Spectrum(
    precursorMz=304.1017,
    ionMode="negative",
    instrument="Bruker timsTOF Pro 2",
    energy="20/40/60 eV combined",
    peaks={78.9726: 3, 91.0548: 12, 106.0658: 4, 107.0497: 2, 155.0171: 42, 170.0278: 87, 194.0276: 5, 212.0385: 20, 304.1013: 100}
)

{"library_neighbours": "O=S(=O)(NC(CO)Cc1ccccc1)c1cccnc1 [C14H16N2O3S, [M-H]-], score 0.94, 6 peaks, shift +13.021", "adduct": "[M-H]-", "neutral_mass": "305.1086", "formula": "C16H19NO3S", "fragments": "212.0385 C9H10NO3S-, 194.0276 C9H8NO2S-, 170.0278 C7H8NO2S-, 155.0171 C7H7O2S-, 91.0548 C7H7-", "smiles": "Cc1ccccc1S(=O)(=O)NC(CO)Cc1ccccc1"}
